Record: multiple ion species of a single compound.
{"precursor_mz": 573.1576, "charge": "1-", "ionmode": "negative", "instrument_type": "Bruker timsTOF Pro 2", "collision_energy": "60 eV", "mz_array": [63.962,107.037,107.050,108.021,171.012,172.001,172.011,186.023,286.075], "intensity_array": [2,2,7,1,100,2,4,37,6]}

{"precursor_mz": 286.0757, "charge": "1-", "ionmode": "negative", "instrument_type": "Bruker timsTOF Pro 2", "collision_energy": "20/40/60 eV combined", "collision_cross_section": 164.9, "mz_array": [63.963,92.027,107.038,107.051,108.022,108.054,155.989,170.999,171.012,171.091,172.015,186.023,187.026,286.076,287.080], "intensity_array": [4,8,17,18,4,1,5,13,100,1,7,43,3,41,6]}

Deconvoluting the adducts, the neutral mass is 287.0824 from 573.1576 as [2M-H]-; 287.0830 from 286.0757 as [M-H]-.
Formula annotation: C12H17NO5S
Main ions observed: from the [M-H]- precursor, 186.023 C7H8NO3S-; 171.012 C7H7O3S-; 170.999 C6H5NO3S-; 107.051 C7H7O-; 92.027 C6H4O-
Any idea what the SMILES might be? COc1ccc(S(=O)(=O)NC(C(=O)O)C(C)C)cc1
